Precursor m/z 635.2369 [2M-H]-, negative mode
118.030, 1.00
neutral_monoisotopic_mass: 318.1216. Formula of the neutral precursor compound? C16H18N2O5. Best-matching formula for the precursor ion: C32H35N4O10-. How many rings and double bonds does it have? 9. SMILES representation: O=C(O)CN(C(=O)COc1ccc(C#N)cc1)C1CCOCC1. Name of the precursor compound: 2-[2-(4-cyanophenoxy)-N-(oxan-4-yl)acetamido]acetic acid. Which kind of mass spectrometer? Bruker timsTOF Pro 2. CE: 60 eV. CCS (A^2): 253.4.
